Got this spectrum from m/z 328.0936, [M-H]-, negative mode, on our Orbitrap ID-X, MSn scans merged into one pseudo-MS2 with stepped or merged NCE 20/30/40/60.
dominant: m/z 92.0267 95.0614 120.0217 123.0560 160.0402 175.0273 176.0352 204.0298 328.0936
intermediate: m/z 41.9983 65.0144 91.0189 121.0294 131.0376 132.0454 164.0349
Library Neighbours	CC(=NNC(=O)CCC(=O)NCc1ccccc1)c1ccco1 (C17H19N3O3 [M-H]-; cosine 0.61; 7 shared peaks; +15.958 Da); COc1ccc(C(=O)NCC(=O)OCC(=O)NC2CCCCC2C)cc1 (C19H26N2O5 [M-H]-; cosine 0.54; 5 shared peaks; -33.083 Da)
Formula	C16H15N3O5
Fragments	204.0298 C10H6NO4-, 176.0352 C9H6NO3-, 175.0273 C9H5NO3-, 160.0402 C9H6NO2-, 123.0560 C6H7N2O-, 120.0217 C7H4O2-, 95.0614 C5H7N2-, 92.0267 C6H4O-
Smiles	CC(=NNC(=O)CNC(=O)c1ccc2c(c1)OCO2)c1ccco1
